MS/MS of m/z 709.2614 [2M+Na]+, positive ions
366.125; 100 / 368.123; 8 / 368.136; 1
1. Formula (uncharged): C18H21N3O2S
2. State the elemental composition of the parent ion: C36H42N6NaO4S2+
3. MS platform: Bruker timsTOF Pro 2
4. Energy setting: 20 eV
5. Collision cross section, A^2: 262.6
